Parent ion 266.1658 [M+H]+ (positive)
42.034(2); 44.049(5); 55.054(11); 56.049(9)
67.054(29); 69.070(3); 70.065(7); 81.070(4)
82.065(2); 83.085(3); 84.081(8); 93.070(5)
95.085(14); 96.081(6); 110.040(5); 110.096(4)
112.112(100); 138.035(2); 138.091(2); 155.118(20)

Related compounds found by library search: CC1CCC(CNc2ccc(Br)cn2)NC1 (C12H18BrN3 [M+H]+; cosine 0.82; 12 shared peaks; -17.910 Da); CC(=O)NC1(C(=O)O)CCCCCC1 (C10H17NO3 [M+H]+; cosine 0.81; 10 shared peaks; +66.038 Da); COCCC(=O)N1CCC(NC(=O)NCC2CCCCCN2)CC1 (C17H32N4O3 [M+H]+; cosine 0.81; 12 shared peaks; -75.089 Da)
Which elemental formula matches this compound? C14H20FN3O
Exercise: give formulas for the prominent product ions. 155.118 C8H15N2O+; 112.112 C7H14N+; 95.085 C7H11+; 84.081 C5H10N+; 70.065 C4H8N+; 67.054 C5H7+; 56.049 C3H6N+; 55.054 C4H7+
Double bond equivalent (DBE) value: 6
Structure, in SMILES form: NCCC1CCN(C(=O)Nc2cccc(F)c2)CC1
MS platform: Orbitrap ID-X
Which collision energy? NCE 60%
